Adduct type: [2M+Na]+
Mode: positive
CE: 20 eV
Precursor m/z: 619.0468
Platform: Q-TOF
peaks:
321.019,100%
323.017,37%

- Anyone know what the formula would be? C11H11ClN4O2S
